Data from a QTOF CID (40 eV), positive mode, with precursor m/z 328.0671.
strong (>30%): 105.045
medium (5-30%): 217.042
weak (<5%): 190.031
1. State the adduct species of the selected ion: [M+H]+
2. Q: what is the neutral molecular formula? C15H10FN5OS
3. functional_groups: benzene ring; pyridine; aryl fluoride
4. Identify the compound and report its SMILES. Fc1ccc(OCc2nn3c(-c4ccncc4)nnc3s2)cc1
